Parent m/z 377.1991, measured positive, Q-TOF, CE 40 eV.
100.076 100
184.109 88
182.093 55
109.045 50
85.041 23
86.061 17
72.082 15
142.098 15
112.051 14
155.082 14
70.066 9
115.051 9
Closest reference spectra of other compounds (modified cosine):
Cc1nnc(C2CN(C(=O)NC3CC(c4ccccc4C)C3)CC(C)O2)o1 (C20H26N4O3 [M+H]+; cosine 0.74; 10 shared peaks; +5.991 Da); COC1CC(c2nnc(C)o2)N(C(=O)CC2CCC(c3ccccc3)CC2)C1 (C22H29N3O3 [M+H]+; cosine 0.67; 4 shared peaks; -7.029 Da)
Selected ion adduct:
[M+H]+
Formula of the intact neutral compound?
C19H25FN4O3
What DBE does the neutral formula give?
9
Annotation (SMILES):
CCC(Cc1ccc(F)cc1)NC(=O)N1CC(C)OC(c2nnc(C)o2)C1
